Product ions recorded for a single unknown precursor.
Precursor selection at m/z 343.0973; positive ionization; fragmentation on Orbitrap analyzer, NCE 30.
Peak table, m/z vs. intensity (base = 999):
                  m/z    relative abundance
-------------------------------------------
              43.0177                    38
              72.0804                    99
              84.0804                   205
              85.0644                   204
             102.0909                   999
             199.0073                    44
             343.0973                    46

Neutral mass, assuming [M+H]+: 343.0973 - 1.0073 = 342.0900 Da.
Note: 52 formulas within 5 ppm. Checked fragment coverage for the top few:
C9H13F3N6O5 +0.2 ppm, 100%
C15H14N6O2S +0.4 ppm, 100%
C16H20Cl2N2O2 -0.5 ppm, 100%
C12H12F2N6O4 +3.5 ppm, 100%
Equal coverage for C16H20Cl2N2O2 and C9H13F3N6O5 in the MS/MS; the formula we report is C16H20Cl2N2O2 (-0.5 ppm, RDBE 7).
Breaking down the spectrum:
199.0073 C10H9Cl2+, loss of C6H12N2O2
102.0909 C5H12NO+, loss of C11H9Cl2NO
85.0644 C5H9O+, loss of C11H12Cl2N2O
84.0804 C5H10N+, loss of C11H11Cl2NO2
72.0804 C4H10N+, loss of C12H11Cl2NO2
43.0177 C2H3O+, loss of C14H18Cl2N2O
Possible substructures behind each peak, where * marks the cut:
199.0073 *C1CC(c2ccc(Cl)c(Cl)c2)C1
102.0909 *NC1CCOC1C
85.0644 *C1CCOC1C
72.0804 *NC1CC(*)C1
With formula C16H20Cl2N2O2, the structure that explains the spectrum is CC1OCCC1NC(=O)NC1CC(c2ccc(Cl)c(Cl)c2)C1.
